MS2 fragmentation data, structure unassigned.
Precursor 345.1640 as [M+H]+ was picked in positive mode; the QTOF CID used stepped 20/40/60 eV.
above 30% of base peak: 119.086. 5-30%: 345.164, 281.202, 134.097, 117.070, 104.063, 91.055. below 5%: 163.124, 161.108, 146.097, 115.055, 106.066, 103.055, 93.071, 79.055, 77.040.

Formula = C19H24N2O2S
Smiles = C1CCC1(CNS(=O)(=O)Cc1ccc(CC)cc1)c1ccccn1
